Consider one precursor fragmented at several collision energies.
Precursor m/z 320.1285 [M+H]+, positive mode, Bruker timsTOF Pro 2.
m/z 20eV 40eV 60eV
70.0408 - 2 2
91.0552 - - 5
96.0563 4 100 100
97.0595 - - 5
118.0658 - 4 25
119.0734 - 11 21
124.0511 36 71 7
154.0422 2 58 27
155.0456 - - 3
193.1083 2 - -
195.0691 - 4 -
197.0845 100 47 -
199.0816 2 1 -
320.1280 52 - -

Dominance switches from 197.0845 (C10H14ClN2+) to 96.0563 (C4H6N3+) across the collision energy range.
Q: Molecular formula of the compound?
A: C15H18ClN5O
Q: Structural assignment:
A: O=C(CCc1nnc[nH]1)N1CCN(c2ccccc2Cl)CC1
